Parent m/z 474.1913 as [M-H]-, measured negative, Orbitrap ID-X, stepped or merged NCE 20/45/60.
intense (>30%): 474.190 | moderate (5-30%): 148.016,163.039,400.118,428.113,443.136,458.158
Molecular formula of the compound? C28H29NO6. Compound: STAT3-IN-1. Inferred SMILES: COc1cc(C=Cc2ccc(NC(=O)C=Cc3cc(OC)c(OC)c(OC)c3)cc2)cc(OC)c1.
